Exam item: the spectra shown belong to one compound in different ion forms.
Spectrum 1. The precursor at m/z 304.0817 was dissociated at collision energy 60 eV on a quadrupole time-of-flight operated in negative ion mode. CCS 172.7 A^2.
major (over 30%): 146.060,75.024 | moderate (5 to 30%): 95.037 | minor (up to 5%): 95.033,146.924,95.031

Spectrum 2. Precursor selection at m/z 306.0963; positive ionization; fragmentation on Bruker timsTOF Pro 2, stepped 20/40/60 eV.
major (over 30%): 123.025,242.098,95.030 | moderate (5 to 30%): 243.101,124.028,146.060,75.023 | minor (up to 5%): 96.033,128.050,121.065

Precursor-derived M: 305.0890 from 304.0817 as [M-H]-, 305.0890 from 306.0963 as [M+H]+.
Determine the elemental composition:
C16H16FNO2S
Annotate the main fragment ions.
from the [M-H]- precursor, 146.060 C9H8NO-; 75.024 C6H3-
SMILES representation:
C(=O)(Nc1cccc(CS(C)=O)c1C)c1cccc(F)c1
